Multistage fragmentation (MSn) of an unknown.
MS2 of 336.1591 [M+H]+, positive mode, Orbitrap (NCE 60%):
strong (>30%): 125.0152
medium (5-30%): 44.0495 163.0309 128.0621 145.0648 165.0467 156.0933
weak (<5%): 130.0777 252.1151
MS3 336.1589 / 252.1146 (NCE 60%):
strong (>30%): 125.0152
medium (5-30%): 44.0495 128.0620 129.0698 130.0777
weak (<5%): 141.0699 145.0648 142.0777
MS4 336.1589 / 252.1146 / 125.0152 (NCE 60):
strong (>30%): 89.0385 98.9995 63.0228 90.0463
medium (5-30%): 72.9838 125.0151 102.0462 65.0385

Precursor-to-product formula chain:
C16H23ClN5O+, minus C2H4N4 gives C14H19ClNO+, minus C7H13NO gives C7H6Cl+
Q: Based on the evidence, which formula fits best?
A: C16H22ClN5O
Q: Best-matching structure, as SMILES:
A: CC(NCC1(c2ccc(Cl)cc2)CCOCC1)c1nnnn1C
